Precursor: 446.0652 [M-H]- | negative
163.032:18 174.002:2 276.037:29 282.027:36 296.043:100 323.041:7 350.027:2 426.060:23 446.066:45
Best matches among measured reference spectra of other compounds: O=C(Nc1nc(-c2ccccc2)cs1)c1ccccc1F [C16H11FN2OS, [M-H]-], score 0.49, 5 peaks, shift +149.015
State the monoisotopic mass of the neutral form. 447.0723
Which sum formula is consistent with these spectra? C20H18FN3O4S2
Tentative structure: O=C(Nc1nc(-c2ccc(S(=O)(=O)N3CCOCC3)cc2)cs1)c1ccccc1F
Instrument: Bruker timsTOF Pro 2
CE: 40 eV
CCS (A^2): 212.4
